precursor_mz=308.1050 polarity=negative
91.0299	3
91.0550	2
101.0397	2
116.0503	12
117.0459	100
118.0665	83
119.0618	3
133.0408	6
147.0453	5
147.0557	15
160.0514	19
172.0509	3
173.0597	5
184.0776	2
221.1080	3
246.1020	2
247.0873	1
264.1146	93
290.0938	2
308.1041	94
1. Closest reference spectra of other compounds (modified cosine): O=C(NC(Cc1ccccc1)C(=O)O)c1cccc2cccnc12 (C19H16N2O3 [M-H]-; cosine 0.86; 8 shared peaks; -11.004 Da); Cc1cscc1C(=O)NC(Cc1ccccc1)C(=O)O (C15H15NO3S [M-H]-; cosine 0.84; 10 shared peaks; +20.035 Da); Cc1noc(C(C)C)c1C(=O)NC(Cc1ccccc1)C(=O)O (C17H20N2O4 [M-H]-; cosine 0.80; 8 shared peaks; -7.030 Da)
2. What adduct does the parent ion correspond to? [M-H]-
3. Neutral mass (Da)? 309.1113
4. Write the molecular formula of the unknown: C17H15N3O3
5. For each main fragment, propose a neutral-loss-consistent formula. 264.1146 C16H14N3O-; 160.0514 C8H6N3O-; 147.0557 C8H7N2O-; 118.0665 C8H8N-; 117.0459 C7H5N2-
6. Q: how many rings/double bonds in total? 12
7. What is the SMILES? O=C(NC(Cc1ccccc1)C(=O)O)c1ccc2nccn2c1
8. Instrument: Bruker timsTOF Pro 2
9. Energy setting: 20/40/60 eV combined
10. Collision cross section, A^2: 174.5
